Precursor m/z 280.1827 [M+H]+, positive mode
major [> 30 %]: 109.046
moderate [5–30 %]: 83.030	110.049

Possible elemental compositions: C15H22FN3O (+2.6 ppm), C13H27FNO2P (-3.3 ppm), C10H25N5O2S (+9.1 ppm); 10 CHNOPSFCl formulas within 10 ppm. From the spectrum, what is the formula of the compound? C15H22FN3O. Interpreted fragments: 109.046 C7H6F+. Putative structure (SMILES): CC(CN1CCCN(C(N)=O)CC1)c1ccc(F)cc1. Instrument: Bruker timsTOF Pro 2. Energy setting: 60 eV. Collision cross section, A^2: 158.9.
